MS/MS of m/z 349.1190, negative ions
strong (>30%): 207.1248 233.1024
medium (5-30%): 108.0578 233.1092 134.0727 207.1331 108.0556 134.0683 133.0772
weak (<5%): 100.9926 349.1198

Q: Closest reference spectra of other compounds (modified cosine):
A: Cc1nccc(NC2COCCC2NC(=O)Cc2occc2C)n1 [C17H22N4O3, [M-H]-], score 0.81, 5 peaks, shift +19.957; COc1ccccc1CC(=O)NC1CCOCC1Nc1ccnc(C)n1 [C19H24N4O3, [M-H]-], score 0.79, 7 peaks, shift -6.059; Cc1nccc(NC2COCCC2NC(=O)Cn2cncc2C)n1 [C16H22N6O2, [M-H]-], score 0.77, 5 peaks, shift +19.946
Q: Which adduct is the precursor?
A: [M-H]-
Q: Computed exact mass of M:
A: 350.1258
Q: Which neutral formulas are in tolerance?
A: C15H19ClN6O2 (+1.4 ppm), C13H15FN8O3 (+3.3 ppm), C17H19FN2O5 (-4.4 ppm), C11H23N6O3PS (-7.8 ppm); 86 CHNOPSFCl formulas within 10 ppm
Q: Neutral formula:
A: C15H19ClN6O2
Q: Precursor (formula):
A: C15H18ClN6O2-
Q: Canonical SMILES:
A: Cc1nccc(NC2COCCC2NC(=O)Cn2cc(Cl)cn2)n1
Q: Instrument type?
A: Bruker timsTOF Pro 2
Q: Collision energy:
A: 40 eV
Q: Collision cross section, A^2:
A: 185.1
